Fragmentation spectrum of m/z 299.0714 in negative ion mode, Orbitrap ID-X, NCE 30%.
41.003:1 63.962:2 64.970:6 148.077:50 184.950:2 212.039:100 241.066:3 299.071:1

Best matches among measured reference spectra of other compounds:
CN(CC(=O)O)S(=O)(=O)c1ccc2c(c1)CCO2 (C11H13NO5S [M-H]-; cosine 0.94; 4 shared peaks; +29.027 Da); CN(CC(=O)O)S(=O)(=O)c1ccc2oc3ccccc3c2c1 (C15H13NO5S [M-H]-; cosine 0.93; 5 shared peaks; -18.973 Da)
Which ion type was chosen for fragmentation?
[M-H]-
Suggest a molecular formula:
C12H16N2O5S
Key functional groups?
carboxylic acid, amide, sulfonamide, benzene ring
Give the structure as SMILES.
CC(=O)Nc1ccc(C)c(S(=O)(=O)N(C)CC(=O)O)c1
